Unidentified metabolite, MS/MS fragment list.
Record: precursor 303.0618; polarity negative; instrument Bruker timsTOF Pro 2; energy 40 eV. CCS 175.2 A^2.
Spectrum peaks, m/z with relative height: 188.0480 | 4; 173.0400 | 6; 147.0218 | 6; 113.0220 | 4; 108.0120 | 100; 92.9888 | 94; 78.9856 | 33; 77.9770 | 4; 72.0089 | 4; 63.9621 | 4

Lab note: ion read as [M-H]-, so M = 303.0618 + 1.0073 = 304.0691 Da.
66 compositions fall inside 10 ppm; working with C12H14F2N2O3S (-0.8 ppm; RDBE 6).
So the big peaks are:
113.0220 C6H3F2-, loss of C6H10N2O3S
108.0120 C2H6NO2S-, loss of C10H7F2NO
92.9888 CH3NO2S-, loss of C11H10F2NO
78.9856 CH3O2S-, loss of C11H10F2N2O
77.9770 CH2O2S-, loss of C11H11F2N2O
63.9621 O2S-, loss of C12H13F2N2O
Substructure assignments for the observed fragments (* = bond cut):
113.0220 *c1cccc(F)c1F
108.0120 *CS(=O)(=O)NC
92.9888 *S(=O)(=O)NC
78.9856 *CS(*)(=O)=O
The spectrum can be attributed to N-[2-(2,3-difluorophenyl)cyclopropyl]-2-(methylsulfamoyl)acetamide, C12H14F2N2O3S, CNS(=O)(=O)CC(=O)NC1CC1c1cccc(F)c1F.
